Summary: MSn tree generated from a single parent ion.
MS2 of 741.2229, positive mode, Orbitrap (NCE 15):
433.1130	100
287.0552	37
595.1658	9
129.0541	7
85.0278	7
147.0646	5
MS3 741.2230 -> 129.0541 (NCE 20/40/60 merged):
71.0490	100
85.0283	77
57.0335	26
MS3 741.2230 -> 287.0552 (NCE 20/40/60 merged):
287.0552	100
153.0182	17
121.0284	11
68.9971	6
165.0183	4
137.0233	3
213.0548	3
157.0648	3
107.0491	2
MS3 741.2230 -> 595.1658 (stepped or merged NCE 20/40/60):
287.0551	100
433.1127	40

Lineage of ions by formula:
C33H41O19+ -(C27H32O16)-> C6H9O3+
C33H41O19+ -(C18H30O13)-> C15H11O6+
C33H41O19+ -(C6H10O4)-> C27H31O15+
1. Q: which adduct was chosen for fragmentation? [M+H]+
2. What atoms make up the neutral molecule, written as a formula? C33H40O19
3. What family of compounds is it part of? Phenylpropanoids and polyketides > Flavonoids
4. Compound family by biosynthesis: Shikimates and Phenylpropanoids > Flavonoids > Flavonols
5. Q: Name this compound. Robinin
6. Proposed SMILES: O=c1c(OC2OC(COC3OC(C)C(O)C(O)C3O)C(O)C(O)C2O)c(-c2ccc(O)cc2)oc2cc(OC3OC(C)C(O)C(O)C3O)cc(O)c12
7. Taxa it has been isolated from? Melilotus officinalis, Phaseolus vulgaris, among others
